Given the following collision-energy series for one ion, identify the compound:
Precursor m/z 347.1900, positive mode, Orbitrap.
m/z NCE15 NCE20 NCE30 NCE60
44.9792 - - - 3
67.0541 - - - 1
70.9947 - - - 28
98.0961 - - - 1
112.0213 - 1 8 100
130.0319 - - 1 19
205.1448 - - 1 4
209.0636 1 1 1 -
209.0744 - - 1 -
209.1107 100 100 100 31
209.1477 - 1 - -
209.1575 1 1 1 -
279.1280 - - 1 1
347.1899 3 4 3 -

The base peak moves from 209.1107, C11H17N2S+, at the lowest energy to 112.0213, C5H6NS+, at the highest.
{"adduct": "[M+H]+", "fragments": "209.1107 C11H17N2S+; 112.0213 C5H6NS+", "formula": "C18H26N4OS", "smiles": "N1(Cc2csc(C)n2)CCC(COc2nc(C)nc(C)c2C)CC1"}
